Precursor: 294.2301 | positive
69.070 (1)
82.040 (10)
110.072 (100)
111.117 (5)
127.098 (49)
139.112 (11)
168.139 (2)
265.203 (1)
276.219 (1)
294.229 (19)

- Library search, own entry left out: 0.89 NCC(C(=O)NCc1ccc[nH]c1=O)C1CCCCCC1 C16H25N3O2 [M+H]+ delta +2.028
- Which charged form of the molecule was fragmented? [M+H]+
- Possible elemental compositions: C12H28FN5O2 (+0.4 ppm), C14H32ClN3O (-1.9 ppm), C15H27N5O (+4.3 ppm); 6 CHNOPSFCl formulas within 10 ppm
- Write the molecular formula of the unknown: C15H27N5O
- Translate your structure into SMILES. CCn1ncc(CNC(=O)C(CN)C2CCCCCC2)n1
- MS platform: Bruker timsTOF Pro 2
- Energy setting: stepped 20/40/60 eV
